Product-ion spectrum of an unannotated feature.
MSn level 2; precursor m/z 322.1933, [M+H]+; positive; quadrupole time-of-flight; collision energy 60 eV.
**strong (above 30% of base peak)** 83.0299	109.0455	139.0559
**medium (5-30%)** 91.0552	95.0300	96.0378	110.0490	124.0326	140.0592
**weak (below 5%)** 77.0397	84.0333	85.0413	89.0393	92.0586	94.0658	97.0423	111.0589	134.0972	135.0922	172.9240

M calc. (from [M+H]+): 322.1933 - 1.0073 = 321.1860 Da
There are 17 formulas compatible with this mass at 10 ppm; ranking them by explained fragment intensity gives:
C17H24FN3O2 +2.4 ppm, 100%
C10H21F2N9O +7.2 ppm, 96%
C10H24FN9S +0.3 ppm, 94%
C14H25F2N3O3 -1.2 ppm, 69%
C12H22F3N7 -8.9 ppm, 59%
Going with C17H24FN3O2 here - most fragments fit it, +2.4 ppm off, RDBE 7.
What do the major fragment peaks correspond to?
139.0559 C8H8FO+, loss of C9H17N3O
109.0455 C7H6F+, loss of C10H19N3O2; fluorobenzyl
96.0378 C6H5F+, loss of C11H20N3O2
95.0300 C6H4F+, loss of C11H21N3O2
83.0299 C5H4F+, loss of C12H21N3O2
Bond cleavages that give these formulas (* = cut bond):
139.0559 *Cc1cc(F)cc(OC)c1
109.0455 *Cc1cc(*)cc(F)c1
96.0378 *c1cc(*)cc(F)c1
95.0300 *c1cc(*)cc(F)c1
The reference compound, COc1cc(F)cc(CN2CCC3C(C2)NC(=O)N3C(C)C)c1, has the formula C17H24FN3O2.
